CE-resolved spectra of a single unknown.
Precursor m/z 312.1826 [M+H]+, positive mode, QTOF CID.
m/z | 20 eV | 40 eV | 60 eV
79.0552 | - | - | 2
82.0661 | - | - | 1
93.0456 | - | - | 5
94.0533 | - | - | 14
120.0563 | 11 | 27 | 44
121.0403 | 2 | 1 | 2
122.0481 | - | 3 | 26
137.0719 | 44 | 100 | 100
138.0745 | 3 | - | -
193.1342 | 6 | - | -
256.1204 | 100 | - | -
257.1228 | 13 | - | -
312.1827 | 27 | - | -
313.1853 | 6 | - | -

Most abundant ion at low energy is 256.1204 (C13H14N5O+); at high energy it is 137.0719 (C7H9N2O+).
Q: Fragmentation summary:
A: 256.1204 C13H14N5O+, 137.0719 C7H9N2O+, 120.0563 C6H6N3+, 94.0533 C5H6N2+
Q: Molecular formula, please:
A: C17H21N5O
Q: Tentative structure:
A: CC(C)c1cc(C(=O)Nc2ccncc2C#N)nn1C(C)(C)C
